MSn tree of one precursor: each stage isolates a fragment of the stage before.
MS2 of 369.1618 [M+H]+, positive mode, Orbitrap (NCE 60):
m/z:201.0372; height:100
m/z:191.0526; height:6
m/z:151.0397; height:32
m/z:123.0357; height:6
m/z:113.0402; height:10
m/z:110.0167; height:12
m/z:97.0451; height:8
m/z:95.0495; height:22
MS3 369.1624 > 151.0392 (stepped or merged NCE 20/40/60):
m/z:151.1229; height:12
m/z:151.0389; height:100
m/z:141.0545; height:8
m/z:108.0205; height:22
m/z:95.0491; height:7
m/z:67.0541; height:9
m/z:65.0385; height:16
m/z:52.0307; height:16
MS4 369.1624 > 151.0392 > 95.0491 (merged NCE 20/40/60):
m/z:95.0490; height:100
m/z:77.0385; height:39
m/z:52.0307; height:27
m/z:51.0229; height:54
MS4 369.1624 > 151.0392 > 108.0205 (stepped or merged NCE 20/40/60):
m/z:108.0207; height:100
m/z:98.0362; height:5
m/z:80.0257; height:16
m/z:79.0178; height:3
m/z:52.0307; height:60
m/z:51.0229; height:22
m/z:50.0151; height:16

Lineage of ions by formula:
C18H23F2N2O4+ -(C10H16F2N2O)-> C8H7O3+ -(C2O2)-> C6H7O+
C18H23F2N2O4+ -(C10H16F2N2O)-> C8H7O3+ -(C2H3O)-> C6H4O2+
Question: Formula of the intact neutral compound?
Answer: C18H22F2N2O4
Question: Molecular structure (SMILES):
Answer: COc1ccc(C(=O)N2CCC(NC(=O)C3CC3)CC2)cc1OC(F)F
